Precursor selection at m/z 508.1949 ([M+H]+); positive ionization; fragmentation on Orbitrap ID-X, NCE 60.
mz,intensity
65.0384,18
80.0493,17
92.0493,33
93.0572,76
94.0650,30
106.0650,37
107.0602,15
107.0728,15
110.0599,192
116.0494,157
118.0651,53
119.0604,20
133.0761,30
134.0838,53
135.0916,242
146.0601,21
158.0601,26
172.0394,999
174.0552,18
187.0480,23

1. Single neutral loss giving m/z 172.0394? C17H19F3N4
2. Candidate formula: C27H24F3N5O2
3. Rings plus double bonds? 17
4. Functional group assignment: amide; tertiary amine; aniline nitrogen; benzene ring; pyridine; piperazine; furan
5. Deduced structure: O=C(Nc1cc(C(F)(F)F)ccc1N1CCN(Cc2ccccn2)CC1)c1ccc(-c2ccncc2)o1
6. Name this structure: SPHINX31
